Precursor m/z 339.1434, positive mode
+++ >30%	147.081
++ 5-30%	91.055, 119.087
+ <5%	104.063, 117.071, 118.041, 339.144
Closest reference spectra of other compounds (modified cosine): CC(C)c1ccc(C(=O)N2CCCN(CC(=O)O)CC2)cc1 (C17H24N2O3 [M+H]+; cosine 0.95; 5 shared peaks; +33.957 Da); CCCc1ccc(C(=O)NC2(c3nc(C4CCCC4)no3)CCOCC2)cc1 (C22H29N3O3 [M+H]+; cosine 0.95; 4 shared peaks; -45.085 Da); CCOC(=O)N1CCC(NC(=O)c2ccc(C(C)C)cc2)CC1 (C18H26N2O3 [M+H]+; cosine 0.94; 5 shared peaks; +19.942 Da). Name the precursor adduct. [M+H]+. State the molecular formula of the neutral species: C16H17F3N4O. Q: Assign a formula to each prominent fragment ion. 147.081 C10H11O+. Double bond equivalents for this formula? 9. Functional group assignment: amide, benzene ring, trifluoromethyl. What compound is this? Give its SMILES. CCCc1ccc(C(=O)N2CCn3c(nnc3C(F)(F)F)C2)cc1. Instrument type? Bruker timsTOF Pro 2. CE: 40 eV. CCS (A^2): 179.7.
